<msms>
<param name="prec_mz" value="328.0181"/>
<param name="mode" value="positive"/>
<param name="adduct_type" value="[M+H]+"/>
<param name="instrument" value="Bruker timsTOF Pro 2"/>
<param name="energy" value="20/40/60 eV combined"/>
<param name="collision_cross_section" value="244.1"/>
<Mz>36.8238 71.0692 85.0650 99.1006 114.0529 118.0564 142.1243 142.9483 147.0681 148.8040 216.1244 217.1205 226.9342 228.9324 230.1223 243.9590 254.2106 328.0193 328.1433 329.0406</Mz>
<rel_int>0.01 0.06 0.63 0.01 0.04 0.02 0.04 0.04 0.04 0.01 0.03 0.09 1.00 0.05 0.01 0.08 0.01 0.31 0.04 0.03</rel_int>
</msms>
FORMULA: C13H14BrNO4
GROUPS: carboxylic acid; amide; methoxy; benzene ring; aryl bromide
SMILES: COC1CC(NC(=O)c2cc(Br)cc(C(=O)O)c2)C1
